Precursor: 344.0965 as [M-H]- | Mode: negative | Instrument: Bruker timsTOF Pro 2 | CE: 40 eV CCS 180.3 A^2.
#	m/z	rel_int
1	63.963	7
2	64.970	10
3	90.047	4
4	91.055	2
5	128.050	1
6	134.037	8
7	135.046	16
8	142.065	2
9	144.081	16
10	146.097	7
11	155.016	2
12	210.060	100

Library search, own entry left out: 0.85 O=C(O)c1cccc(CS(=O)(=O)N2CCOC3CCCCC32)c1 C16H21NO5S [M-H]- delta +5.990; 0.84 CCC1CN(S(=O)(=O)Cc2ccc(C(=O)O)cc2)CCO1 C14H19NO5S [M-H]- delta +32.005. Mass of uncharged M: 345.1035. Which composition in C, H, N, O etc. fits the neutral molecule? C18H19NO4S. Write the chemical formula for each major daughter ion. 210.060 C10H12NO2S-; 144.081 C10H10N-; 135.046 C8H7O2-; 134.037 C8H6O2-; 64.970 HO2S-. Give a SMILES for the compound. CC1CN(S(=O)(=O)Cc2cccc(C(=O)O)c2)Cc2ccccc21.
